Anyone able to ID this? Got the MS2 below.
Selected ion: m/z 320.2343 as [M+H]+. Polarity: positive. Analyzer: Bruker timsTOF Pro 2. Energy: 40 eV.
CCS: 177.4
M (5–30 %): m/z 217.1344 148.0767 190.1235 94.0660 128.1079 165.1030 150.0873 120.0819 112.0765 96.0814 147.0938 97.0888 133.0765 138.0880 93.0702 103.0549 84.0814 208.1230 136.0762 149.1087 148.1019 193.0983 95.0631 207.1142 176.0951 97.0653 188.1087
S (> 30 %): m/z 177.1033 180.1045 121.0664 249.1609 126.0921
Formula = C18H29N3O2
Groups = methoxy; tertiary amine; pyrrolidine
Smiles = COC1CC(CN2CCCC2)N(Cc2noc3c2CCCC3)C1
